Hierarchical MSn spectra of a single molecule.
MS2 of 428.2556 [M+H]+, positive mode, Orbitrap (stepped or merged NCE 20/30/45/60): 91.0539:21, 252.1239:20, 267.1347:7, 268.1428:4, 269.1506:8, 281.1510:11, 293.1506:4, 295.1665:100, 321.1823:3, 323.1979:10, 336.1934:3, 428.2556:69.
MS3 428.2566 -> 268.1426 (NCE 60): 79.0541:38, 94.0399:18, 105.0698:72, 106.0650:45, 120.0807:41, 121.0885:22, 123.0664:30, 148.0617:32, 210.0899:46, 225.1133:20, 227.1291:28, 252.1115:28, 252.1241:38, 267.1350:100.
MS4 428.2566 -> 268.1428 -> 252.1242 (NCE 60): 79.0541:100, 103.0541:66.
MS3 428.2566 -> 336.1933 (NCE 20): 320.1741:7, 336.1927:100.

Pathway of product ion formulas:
C25H30N7+ -(C11H14N)-> C14H16N6+ -(H2N)-> C14H14N5+
C25H30N7+ -(C7H8)-> C18H22N7+
1. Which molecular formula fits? C25H29N7
2. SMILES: Cc1ccc(Nc2nc(N3CCN(Cc4ccccc4)CC3)nc3c2cnn3C)cc1C
